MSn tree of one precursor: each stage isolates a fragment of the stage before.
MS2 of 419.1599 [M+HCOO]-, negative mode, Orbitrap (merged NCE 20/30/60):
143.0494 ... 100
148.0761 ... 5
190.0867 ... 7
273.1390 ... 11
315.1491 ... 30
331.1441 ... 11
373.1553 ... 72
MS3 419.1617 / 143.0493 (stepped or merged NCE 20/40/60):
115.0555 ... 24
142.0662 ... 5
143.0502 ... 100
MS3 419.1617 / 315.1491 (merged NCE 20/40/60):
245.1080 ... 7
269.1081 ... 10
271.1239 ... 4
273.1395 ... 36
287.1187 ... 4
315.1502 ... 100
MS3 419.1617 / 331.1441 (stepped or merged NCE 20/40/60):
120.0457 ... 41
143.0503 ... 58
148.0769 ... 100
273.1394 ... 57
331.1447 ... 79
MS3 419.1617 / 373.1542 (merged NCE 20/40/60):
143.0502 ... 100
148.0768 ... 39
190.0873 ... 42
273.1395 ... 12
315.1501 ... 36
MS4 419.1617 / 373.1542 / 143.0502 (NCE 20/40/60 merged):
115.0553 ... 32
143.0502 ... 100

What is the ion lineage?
C24H23N2O5-, minus C14H16N2O4 gives C10H7O-
C24H23N2O5-, minus C3H4O4 gives C21H19N2O-
C24H23N2O5-, minus C3H4O3 gives C21H19N2O2-
C24H23N2O5-, minus CH2O2 gives C23H21N2O3-, minus C13H14N2O2 gives C10H7O-
What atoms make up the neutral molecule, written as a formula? C23H22N2O3. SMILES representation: CC(=O)N1CCCc2ccc(NC(=O)COc3ccc4ccccc4c3)cc21.
